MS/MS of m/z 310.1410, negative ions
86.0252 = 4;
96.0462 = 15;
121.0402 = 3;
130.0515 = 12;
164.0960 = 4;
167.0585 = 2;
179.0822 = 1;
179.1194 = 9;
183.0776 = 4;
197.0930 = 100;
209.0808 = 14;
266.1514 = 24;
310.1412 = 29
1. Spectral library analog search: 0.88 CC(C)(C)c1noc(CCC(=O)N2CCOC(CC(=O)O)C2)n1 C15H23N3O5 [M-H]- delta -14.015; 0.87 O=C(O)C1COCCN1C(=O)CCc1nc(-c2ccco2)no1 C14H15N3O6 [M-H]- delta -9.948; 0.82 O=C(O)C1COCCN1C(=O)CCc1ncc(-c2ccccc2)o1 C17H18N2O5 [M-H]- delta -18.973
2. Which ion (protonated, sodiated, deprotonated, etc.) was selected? [M-H]-
3. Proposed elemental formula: C14H21N3O5
4. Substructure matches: carboxylic acid; amide; morpholine
5. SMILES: CC(C)(C)c1noc(CCC(=O)N2CCOCC2C(=O)O)n1
6. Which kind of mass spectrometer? Bruker timsTOF Pro 2
7. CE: 20 eV
8. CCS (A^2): 183.7
